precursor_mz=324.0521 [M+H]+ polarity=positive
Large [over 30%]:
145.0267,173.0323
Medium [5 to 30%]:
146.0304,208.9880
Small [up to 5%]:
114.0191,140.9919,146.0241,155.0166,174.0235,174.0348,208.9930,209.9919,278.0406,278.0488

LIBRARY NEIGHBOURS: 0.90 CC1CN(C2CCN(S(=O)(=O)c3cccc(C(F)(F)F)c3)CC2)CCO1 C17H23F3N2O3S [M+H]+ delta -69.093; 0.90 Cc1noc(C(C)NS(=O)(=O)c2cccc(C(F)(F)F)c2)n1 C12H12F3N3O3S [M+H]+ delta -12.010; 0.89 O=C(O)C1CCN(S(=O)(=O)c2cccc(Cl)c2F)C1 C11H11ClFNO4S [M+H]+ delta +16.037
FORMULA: C12H12F3NO4S
FRAGMENTS: 208.9880 C7H4F3O2S+, 145.0267 C7H4F3+
NAME: 1-[3-(trifluoromethyl)benzenesulfonyl]pyrrolidine-2-carboxylic acid
SMILES: O=C(O)C1CCCN1S(=O)(=O)c1cccc(C(F)(F)F)c1
INSTRUMENT: Bruker timsTOF Pro 2
COLLISION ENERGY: 40 eV
CCS: 160.9
